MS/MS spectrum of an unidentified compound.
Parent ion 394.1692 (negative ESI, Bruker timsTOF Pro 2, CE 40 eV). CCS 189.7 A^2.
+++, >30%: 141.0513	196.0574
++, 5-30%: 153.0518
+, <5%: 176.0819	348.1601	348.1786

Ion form [M+HCOO]-; neutral M computed as 394.1692 - 44.9982 = 349.1710.
Elemental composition C17H21F2N5O (-1.2 ppm, RDBE 9), picked from 41 formulas within 10 ppm.
How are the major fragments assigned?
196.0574 C10H8F2NO-, loss of C8H14N4O2
153.0518 C9H7F2-, loss of C9H15N5O3
141.0513 C8H7F2-, loss of C10H15N5O3
All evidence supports C17H21F2N5O with the connectivity CC(CNC(=O)N1CCCC1c1nncn1C)c1ccc(F)c(F)c1.
